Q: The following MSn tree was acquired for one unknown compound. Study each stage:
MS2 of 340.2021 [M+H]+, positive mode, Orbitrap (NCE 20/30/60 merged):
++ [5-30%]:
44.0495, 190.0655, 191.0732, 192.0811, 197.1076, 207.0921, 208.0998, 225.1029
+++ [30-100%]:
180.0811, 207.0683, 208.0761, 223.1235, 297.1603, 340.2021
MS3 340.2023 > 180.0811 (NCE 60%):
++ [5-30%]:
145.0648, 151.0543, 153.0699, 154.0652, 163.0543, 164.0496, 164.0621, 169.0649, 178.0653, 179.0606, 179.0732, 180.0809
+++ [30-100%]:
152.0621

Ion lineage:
C20H26N3O2+ -(C7H16N2O2)-> C13H10N+
Question: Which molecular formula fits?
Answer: C20H25N3O2
Question: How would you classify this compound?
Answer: Ergoline and derivatives / Lysergic acids and derivatives
Question: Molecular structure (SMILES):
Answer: CCC(CO)NC(=O)C1C=C2c3cccc4[nH]cc(c34)CC2N(C)C1
Question: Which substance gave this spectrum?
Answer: methylergonovine
